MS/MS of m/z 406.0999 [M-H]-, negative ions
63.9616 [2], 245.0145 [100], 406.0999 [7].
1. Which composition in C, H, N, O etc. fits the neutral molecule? C19H22ClN3O3S
2. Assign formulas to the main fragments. 245.0145 C9H10ClN2O2S-
3. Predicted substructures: aniline nitrogen, sulfonamide, urea, benzene ring, aryl chloride
4. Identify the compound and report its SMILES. O=C(NCCCc1ccccc1)Nc1ccc(Cl)c(N2CCCS2(=O)=O)c1
5. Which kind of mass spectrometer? Orbitrap ID-X
6. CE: NCE 20%
